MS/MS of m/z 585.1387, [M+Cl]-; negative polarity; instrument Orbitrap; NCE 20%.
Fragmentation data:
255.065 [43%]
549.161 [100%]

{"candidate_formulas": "C26H30O13 (+1.2 ppm), C20H38Cl2FN4O4PS (-3.5 ppm), C21H36F2O10S2 (-4.5 ppm); 312 CHNOPSFCl formulas within 5 ppm", "formula": "C26H30O13", "fragments": "549.161 C26H29O13-", "name": "Isoliquiritin apioside", "smiles": "O=C(C=Cc1ccc(OC2OC(CO)C(O)C(O)C2OC2OCC(O)(CO)C2O)cc1)c1ccc(O)cc1O"}
